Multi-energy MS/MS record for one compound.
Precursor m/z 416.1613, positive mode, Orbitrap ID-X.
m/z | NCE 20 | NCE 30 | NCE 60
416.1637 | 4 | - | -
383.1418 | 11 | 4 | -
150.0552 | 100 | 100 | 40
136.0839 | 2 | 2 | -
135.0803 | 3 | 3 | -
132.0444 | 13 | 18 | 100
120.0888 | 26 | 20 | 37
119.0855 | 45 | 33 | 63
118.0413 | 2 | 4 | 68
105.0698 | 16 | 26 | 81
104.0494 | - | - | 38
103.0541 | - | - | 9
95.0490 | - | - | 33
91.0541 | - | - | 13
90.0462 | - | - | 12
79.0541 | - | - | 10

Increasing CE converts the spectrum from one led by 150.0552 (C8H8NO2+) to one led by 132.0444 (C8H6NO+).
Q: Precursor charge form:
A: [M+H]+
Q: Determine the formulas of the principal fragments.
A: 150.0552 C8H8NO2+; 132.0444 C8H6NO+; 118.0413 C8H6O+; 105.0698 C8H9+; 104.0494 C7H6N+; 91.0541 C7H7+; 90.0462 C7H6+; 79.0541 C6H7+
Q: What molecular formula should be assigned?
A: C24H21N3O4
Q: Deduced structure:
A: O=C(NO)c1ccc(Cn2c(=O)n(CCc3ccccc3)c(=O)c3ccccc32)cc1
